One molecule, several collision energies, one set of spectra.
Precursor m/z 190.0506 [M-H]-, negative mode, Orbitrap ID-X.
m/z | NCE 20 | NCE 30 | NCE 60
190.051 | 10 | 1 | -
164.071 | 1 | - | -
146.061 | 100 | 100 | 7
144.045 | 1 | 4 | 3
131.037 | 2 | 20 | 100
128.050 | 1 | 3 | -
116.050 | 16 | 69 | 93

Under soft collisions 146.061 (C9H8NO-) leads; under hard collisions 131.037 (C8H5NO-) leads.
Can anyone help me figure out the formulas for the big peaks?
146.061 C9H8NO-, 131.037 C8H5NO-, 116.050 C8H6N-
Neutral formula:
C10H9NO3
Structure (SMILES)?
O=C(O)CN1C(=O)Cc2ccccc21
Can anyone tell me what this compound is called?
2-(2-oxo-2,3-dihydro-1H-indol-1-yl)acetic acid
